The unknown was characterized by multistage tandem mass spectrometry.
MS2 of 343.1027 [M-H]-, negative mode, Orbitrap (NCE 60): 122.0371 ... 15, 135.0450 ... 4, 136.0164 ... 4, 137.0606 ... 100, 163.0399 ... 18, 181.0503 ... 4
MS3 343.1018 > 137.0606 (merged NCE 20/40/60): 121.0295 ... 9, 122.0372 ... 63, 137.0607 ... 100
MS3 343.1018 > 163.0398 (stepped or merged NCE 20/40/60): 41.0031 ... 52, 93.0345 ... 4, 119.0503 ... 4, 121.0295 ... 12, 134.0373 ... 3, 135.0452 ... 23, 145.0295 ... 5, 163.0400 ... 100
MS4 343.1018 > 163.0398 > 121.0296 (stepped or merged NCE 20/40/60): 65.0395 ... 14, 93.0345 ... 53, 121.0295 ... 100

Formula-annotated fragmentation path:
C15H19O9- -(C7H10O7)-> C8H9O2-
C15H19O9- -(C6H12O6)-> C9H7O3- -(C2H2O)-> C7H5O2-
{"formula": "C15H20O9", "smiles": "OC1C(Oc2c(O)cccc2CCC(=O)O)OC(CO)C(O)C1O"}
